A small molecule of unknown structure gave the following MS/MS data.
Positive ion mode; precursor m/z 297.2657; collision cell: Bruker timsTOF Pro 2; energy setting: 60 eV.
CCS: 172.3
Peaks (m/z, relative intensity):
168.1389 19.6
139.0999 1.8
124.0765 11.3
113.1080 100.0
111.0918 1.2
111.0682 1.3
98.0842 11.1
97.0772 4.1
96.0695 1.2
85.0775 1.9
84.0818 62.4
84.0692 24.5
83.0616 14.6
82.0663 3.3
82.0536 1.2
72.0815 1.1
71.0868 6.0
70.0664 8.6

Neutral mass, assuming [M+H]+: 297.2657 - 1.0073 = 296.2584 Da.
Candidates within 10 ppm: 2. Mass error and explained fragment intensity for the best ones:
C16H32N4O +2.7 ppm, 100%
C9H29FN10 +7.9 ppm, 3%
Checked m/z 124.0765 again - fits C7H10NO+ under C16H32N4O, nothing fits under C9H29FN10.
Since C16H32N4O explains more fragment intensity than any rival, it was chosen (+2.7 ppm, RDBE 3).
MS2 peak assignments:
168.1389 C10H18NO+, loss of C6H15N3
124.0765 C7H10NO+, loss of C9H23N3
113.1080 C6H13N2+, loss of C10H20N2O
98.0842 C5H10N2+, loss of C11H23N2O
84.0818 C5H10N+, loss of C11H23N3O
84.0692 C4H8N2+, loss of C12H25N2O
83.0616 C4H7N2+, loss of C12H26N2O
71.0868 C5H11+, loss of C11H22N4O
70.0664 C4H8N+, loss of C12H25N3O
Interpreted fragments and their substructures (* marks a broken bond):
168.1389 *CCN(CC*)C(=O)C(CC)CC
113.1080 *CCN1CCNCC1
98.0842 *CN1CCNCC1
84.0692 *N1CCNCC1
Verdict: CCC(CC)C(=O)N1CCN(CCN2CCNCC2)CC1 (formula C16H32N4O).
